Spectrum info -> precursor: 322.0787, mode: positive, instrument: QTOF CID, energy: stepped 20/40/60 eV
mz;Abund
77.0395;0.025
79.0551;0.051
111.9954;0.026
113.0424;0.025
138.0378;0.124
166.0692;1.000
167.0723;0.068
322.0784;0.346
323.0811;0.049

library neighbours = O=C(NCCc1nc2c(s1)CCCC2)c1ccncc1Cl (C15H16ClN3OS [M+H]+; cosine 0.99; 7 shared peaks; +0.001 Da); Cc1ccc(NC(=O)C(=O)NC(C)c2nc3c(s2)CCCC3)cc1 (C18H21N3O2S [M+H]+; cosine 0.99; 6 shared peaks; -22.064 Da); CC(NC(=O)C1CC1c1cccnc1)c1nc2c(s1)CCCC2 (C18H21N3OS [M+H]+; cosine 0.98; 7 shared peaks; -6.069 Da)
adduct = [M+H]+
neutral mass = 321.0703
formula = C15H16ClN3OS
fragments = 166.0692 C9H12NS+; 138.0378 C7H8NS+
groups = amide; pyridine; thiazole; aryl chloride
smiles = O=C(NCCc1nc2c(s1)CCCC2)c1ccc(Cl)cn1
